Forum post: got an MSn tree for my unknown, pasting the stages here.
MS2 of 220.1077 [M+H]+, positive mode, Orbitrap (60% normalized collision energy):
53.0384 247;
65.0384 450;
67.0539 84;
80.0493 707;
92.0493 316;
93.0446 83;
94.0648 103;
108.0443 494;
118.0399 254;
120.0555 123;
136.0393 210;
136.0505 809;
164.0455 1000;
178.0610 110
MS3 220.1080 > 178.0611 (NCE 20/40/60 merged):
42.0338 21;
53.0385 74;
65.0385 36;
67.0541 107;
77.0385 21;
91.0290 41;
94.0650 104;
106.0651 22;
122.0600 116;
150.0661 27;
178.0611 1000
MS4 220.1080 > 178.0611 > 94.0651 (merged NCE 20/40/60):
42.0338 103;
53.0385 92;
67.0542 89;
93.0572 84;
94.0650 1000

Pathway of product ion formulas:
C11H14N3O2+ -(C3H6)-> C8H8N3O2+
- Molecular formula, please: C11H13N3O2
- Please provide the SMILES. CCC(C)n1ncc2cc(C(=O)O)cnc21
